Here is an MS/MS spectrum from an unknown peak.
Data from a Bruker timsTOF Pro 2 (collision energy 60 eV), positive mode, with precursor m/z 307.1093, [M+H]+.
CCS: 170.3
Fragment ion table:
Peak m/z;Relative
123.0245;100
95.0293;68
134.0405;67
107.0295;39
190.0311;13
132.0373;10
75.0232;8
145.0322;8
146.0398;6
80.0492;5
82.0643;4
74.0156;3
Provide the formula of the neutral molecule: C15H15FN2O4. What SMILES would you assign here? O=C(c1cc(-c2ccc(F)cc2)on1)N1CC(O)CC1CO.
